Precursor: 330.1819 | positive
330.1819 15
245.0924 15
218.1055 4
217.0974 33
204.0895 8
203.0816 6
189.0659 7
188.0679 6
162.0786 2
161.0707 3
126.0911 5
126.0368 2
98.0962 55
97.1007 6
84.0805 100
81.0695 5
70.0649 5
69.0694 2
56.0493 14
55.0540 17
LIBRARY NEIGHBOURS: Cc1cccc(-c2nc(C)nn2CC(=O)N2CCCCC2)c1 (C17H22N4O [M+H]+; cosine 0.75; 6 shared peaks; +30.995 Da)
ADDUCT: [M+H]+
FORMULA: C18H23N3O3
SMILES: CCc1nc2cc3c(cc2n1CC(=O)N1CCCCC1)OCCO3
INSTRUMENT: Orbitrap ID-X
COLLISION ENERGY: NCE 60
